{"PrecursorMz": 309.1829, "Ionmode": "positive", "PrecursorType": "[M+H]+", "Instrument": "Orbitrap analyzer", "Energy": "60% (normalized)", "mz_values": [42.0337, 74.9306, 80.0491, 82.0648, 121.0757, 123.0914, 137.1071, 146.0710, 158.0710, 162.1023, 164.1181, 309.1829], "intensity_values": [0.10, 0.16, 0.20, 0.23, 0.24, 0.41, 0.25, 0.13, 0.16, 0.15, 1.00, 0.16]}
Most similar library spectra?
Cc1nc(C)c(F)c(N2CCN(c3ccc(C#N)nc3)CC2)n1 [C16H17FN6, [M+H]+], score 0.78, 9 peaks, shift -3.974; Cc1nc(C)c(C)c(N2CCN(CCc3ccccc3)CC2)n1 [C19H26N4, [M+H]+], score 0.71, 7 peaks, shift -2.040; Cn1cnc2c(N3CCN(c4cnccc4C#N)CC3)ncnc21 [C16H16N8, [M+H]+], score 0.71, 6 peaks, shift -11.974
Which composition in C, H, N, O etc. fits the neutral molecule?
C17H20N6
Parent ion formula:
C17H21N6+
What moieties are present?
nitrile; pyridine; piperazine; pyrimidine
Proposed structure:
Cc1nc(C)c(C)c(N2CCN(c3cnccc3C#N)CC2)n1
Common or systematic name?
3-[4-(2,5,6-trimethylpyrimidin-4-yl)piperazin-1-yl]pyridine-4-carbonitrile
